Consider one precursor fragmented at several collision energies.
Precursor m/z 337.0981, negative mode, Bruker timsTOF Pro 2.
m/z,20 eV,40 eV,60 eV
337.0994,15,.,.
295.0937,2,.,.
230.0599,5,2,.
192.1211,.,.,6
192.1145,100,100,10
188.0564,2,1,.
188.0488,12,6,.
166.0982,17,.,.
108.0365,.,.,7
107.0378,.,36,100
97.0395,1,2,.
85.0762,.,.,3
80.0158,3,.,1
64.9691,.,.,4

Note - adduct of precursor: [M-H]-
Main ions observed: 192.1145 C10H14N3O-; 188.0488 C6H10N3O2S-; 166.0982 C8H12N3O-
Provide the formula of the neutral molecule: C14H18N4O4S
Title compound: 2-({4-[(1,2-oxazol-3-yl)methanesulfonyl]piperazin-1-yl}methyl)pyridin-3-ol
Resolved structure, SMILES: O=S(=O)(Cc1ccon1)N1CCN(Cc2ncccc2O)CC1
